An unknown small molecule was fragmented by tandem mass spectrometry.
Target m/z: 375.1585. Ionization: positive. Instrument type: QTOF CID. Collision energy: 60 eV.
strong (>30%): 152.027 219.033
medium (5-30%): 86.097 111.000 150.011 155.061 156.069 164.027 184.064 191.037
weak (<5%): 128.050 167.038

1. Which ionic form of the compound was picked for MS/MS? [M+H]+
2. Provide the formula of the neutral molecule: C19H23ClN4O2
3. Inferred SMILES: Cc1c(C(=O)NC(C)C(=O)N2CCCCC2)cnn1-c1ccccc1Cl
4. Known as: 1-(2-chlorophenyl)-5-methyl-N-[1-oxo-1-(piperidin-1-yl)propan-2-yl]-1H-pyrazole-4-carboxamide
